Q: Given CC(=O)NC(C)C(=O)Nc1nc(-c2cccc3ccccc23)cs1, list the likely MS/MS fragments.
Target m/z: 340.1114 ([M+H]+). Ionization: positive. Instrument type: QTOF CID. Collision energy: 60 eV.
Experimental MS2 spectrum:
Mass, Height
115.055, 7
129.071, 6
141.070, 100
152.062, 68
154.066, 7
156.080, 6
166.065, 6
167.073, 32
168.080, 18
173.042, 10
183.027, 8
184.034, 77
185.042, 73
187.037, 5
199.045, 5
200.053, 16
227.064, 22
CCS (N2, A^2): 183.2
